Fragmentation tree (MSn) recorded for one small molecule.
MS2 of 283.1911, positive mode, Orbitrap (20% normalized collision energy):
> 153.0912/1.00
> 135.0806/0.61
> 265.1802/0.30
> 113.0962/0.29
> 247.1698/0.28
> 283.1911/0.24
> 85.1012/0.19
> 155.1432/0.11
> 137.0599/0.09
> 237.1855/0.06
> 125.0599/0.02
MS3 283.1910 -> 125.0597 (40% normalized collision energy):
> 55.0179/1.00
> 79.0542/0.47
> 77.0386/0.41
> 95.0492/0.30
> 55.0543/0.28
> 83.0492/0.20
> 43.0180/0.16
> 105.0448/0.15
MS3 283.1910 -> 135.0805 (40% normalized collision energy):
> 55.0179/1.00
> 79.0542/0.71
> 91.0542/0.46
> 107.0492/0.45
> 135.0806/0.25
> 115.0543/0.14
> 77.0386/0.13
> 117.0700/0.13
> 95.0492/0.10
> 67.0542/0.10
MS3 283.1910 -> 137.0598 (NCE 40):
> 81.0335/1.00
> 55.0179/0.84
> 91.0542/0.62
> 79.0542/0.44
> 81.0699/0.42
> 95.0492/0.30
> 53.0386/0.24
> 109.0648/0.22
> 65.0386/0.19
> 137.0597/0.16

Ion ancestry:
C16H27O4+ -(C9H18O2)-> C7H9O2+
C16H27O4+ -(C7H16O3)-> C9H11O+
C16H27O4+ -(C8H18O2)-> C8H9O2+
1. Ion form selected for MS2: [M+H]+
2. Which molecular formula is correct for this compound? C16H26O4
3. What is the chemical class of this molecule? Organoheterocyclic compounds / Benzopyrans
4. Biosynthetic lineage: Polyketides / Meroterpenoids
5. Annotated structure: CCCCCCC(O)C1CCC2=C(O1)C(O)CCC2=O
6. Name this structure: Koninginin E
7. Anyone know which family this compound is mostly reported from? Hypocreaceae
